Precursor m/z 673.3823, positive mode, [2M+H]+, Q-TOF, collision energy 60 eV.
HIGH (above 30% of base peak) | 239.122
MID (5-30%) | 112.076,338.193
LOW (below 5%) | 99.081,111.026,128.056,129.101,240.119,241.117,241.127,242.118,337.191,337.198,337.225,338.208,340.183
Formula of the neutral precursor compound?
C18H28N2O2S
Precursor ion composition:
C36H57N4O4S2+
Suggested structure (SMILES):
CC(C)(C)CC(=O)N1CCC(C(=O)NCCc2cccs2)CC1
